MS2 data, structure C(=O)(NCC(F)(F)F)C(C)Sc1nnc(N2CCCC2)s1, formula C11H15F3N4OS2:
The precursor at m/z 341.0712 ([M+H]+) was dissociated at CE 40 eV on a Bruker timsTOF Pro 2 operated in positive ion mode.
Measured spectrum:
	138.104:1.00
	188.032:0.84
	97.077:0.80
	114.038:0.70
	187.024:0.59
	214.048:0.34
	242.043:0.28 [C9H12N3OS2+]
	166.098:0.26
